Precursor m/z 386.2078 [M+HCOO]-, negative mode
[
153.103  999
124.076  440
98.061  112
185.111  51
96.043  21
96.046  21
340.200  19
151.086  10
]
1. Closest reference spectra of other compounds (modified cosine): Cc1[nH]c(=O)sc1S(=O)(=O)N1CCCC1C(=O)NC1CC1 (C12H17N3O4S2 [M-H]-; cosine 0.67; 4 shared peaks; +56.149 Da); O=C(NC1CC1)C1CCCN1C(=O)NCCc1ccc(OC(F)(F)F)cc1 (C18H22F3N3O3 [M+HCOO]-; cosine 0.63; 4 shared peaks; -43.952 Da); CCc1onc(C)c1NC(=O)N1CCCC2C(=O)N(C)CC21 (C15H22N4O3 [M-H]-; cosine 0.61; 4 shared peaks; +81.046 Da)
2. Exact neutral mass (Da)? 341.2103
3. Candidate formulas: C17H31ClF3N (-0.3 ppm), C20H27N3O2 (-2.1 ppm), C13H27N9S (-4.1 ppm), C10H28FN9OS (-7.5 ppm), C19H32ClNO2 (-7.5 ppm); 26 CHNOPSFCl formulas within 10 ppm
4. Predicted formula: C20H27N3O2
5. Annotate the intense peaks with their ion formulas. 153.103 C8H13N2O-; 124.076 C7H10NO-; 98.061 C5H8NO-
6. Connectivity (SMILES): CC1(CNC(=O)N2CC(NC(=O)C3CCC3)C2)Cc2ccccc2C1
7. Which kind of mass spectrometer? Bruker timsTOF Pro 2
8. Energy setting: 40 eV
9. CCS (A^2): 203.2
